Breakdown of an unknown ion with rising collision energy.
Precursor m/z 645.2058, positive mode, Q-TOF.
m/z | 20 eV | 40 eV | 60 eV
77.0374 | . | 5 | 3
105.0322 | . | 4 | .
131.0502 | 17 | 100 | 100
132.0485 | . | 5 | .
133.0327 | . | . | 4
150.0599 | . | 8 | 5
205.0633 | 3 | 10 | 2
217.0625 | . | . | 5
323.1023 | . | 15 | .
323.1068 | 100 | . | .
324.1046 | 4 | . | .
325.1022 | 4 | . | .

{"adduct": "[2M+H]+", "fragments": "205.0633 C7H13N2O3S+; 131.0502 C9H7O+", "formula": "C15H18N2O4S", "smiles": "O=C(NCc1cc2ccccc2o1)NCC1CCS(=O)(=O)C1", "name": "1-[(1-benzofuran-2-yl)methyl]-3-[(1,1-dioxo-1lambda6-thiolan-3-yl)methyl]urea"}
